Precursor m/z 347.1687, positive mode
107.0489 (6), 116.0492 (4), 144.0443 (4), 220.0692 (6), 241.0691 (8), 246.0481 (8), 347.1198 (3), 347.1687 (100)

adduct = [M+Na]+
formula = C15H24N4O4
fragments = 246.0481 C9H9N3NaO4+, 241.0691 C10H10N4NaO2+, 220.0692 C8H11N3NaO3+
groups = ester; methoxy; urea; imidazole
smiles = COC(=O)c1c(NC(=O)NCCCC(C)C)nc2n1CCOC2
instrument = Orbitrap ID-X
collision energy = merged NCE 20/45/60
